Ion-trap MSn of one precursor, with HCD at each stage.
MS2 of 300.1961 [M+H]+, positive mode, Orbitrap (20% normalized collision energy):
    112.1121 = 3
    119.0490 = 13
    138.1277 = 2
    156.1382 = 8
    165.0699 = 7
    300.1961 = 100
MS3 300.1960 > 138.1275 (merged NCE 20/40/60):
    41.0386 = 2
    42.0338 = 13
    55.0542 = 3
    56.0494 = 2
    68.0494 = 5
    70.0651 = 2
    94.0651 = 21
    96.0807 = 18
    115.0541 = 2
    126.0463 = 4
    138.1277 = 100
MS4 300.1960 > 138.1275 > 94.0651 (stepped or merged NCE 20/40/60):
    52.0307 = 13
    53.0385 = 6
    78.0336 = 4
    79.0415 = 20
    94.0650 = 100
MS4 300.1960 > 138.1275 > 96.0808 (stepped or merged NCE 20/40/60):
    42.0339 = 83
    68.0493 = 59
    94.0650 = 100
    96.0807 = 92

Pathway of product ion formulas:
C19H26NO2+ -(C10H10O2)-> C9H16N+ -(C3H8)-> C6H8N+
C19H26NO2+ -(C10H10O2)-> C9H16N+ -(C3H6)-> C6H10N+
Q: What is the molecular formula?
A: C19H25NO2
Q: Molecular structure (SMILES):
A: CC1CCN(CC(O)COc2ccc3ccccc3c2)CC1
